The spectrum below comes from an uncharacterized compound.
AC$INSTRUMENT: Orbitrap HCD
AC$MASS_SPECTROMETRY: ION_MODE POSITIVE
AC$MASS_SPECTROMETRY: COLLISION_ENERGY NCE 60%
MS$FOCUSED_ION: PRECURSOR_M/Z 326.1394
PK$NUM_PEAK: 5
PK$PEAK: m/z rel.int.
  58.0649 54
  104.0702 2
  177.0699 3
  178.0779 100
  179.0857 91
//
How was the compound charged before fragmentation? [M+H]+. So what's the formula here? C19H19NO4. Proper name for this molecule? Fmoc-N-Me-Ala-OH. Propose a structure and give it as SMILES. CC(C(=O)O)N(C)C(=O)OCC1c2ccccc2-c2ccccc21.
